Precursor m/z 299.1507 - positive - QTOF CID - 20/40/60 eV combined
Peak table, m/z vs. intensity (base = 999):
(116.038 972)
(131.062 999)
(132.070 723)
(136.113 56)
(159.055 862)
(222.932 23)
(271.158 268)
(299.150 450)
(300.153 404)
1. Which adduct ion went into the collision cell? [M+H]+
2. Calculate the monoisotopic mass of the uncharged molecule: 298.1430
3. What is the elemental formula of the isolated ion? C16H19N4O2+
4. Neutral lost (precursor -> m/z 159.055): C7H12N2O
5. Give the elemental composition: C16H18N4O2
6. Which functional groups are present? amide, lactam, benzene ring, piperazine, imidazole
7. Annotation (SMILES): Cn1cnc2cc(C(=O)N3CCN(C4CC4)C(=O)C3)ccc21
8. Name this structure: 1-cyclopropyl-4-(1-methyl-1H-1,3-benzodiazole-5-carbonyl)piperazin-2-one
